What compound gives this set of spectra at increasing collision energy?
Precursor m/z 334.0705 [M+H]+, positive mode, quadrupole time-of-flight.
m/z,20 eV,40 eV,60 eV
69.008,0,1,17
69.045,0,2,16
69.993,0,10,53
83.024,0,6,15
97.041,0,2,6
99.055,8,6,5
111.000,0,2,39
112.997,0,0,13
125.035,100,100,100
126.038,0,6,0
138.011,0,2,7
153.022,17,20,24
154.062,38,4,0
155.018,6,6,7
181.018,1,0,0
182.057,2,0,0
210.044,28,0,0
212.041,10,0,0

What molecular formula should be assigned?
C14H12ClN5O3
Please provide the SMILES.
Cc1cc(NC(=O)NCc2nc(-c3ccc(Cl)cc3)no2)no1
